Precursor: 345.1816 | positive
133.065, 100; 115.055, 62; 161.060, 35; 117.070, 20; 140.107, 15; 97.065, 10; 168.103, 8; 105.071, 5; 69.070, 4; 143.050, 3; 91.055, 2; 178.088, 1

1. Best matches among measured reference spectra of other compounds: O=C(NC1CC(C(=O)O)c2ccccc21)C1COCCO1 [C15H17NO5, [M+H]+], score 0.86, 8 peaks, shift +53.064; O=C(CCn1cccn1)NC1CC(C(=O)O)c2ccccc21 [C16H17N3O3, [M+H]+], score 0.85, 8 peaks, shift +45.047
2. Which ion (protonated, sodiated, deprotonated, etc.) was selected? [M+H]+
3. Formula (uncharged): C19H24N2O4
4. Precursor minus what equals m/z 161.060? C9H16N2O2
5. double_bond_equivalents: 9
6. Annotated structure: CC(NC(=O)C1CCCC1)C(=O)NC1CC(C(=O)O)c2ccccc21
7. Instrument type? Bruker timsTOF Pro 2
8. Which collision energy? 40 eV
9. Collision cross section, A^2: 184.3
